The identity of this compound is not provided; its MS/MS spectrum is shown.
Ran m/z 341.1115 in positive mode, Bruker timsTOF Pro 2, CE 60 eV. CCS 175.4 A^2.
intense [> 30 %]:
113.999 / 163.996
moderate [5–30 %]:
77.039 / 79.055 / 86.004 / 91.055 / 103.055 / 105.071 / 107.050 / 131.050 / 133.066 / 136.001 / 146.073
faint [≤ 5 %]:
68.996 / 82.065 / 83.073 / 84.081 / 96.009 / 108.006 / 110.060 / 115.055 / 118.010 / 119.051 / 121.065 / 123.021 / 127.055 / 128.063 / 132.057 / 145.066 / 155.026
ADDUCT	[M+H]+
FORMULA	C16H15F3N2O3
SMILES	O=C(c1ncoc1C(F)(F)F)N1CCC(c2ccc(O)cc2)CC1
NAME	4-{1-[5-(trifluoromethyl)-1,3-oxazole-4-carbonyl]piperidin-4-yl}phenol
